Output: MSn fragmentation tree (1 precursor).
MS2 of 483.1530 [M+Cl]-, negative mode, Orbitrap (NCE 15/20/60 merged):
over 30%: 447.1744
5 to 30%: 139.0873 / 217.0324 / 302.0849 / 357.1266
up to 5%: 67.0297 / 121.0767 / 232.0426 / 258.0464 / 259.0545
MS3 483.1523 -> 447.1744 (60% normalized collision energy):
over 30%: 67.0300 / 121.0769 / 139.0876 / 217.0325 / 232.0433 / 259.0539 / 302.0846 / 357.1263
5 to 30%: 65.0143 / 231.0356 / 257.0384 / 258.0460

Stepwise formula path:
C21H23ClF3N6O2- -(ClH)-> C21H22F3N6O2-
1. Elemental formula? C21H23F3N6O2
2. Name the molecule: Tanzisertib
3. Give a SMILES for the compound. OC1CCC(Nc2ncc3nc(Nc4c(F)cc(F)cc4F)n(C4CCOC4)c3n2)CC1
